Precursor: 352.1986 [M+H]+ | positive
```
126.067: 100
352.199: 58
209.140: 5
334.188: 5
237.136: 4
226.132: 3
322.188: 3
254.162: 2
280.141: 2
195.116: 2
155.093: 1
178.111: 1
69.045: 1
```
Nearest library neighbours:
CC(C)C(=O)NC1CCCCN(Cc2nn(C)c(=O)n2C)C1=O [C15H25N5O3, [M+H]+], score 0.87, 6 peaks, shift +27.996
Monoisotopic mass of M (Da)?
351.1907
Which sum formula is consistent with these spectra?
C16H25N5O4
What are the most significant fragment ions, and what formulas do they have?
334.188 C16H24N5O3+, 322.188 C15H24N5O3+, 237.136 C11H17N4O2+, 209.140 C10H17N4O+, 126.067 C5H8N3O+
Identify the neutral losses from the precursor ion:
H2O (water) to 334.188; CH2O (formaldehyde) to 322.188
Can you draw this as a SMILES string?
Cn1nc(CN2CCCCC(NC(=O)C3(C)COC3)C2=O)n(C)c1=O
MS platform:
Bruker timsTOF Pro 2
CE:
20/40/60 eV combined
CCS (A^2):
171.1
